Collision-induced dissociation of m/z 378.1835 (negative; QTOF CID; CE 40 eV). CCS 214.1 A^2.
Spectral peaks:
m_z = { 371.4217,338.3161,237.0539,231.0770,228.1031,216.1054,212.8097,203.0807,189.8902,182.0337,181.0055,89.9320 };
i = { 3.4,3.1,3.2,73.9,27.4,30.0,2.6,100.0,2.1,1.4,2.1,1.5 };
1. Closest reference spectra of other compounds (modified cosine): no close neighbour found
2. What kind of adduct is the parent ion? [M-H]-
3. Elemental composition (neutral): C22H25N3O3
4. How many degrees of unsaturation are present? 12
5. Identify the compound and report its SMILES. Cc1cc(C)c(N2CC(C(=O)Nc3cnc4c(c3)COCC4)CC2=O)c(C)c1
